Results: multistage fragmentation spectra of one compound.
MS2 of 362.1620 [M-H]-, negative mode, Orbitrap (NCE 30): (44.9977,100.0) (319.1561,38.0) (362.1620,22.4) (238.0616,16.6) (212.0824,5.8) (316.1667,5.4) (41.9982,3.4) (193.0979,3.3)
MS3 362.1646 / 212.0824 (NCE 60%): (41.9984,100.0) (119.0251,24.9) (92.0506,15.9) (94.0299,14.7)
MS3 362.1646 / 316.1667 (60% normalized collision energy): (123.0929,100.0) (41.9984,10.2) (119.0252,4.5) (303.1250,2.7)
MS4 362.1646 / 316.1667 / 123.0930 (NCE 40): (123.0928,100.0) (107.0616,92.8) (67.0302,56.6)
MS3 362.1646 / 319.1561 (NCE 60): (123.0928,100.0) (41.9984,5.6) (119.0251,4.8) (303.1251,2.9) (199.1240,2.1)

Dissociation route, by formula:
C20H20N5O2-, minus C8H10N2O gives C12H10N3O-
C20H20N5O2-, minus CHNO gives C19H19N4O-
What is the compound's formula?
C20H21N5O2
Compound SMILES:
CC(C)(C)c1cc(C(=O)Nc2cccc(C(=O)Nc3ccncc3)c2)n[nH]1
